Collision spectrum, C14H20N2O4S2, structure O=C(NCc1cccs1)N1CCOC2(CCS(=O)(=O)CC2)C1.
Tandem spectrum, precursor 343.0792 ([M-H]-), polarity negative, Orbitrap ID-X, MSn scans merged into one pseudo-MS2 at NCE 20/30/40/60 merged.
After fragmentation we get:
tall, over 30%: m/z 63.9623; 147.0121; 204.0700
medium, 5 to 30%: m/z 64.9701; 83.0500; 343.0797
short, up to 5%: m/z 82.9958; 86.0247; 138.0923; 199.0548
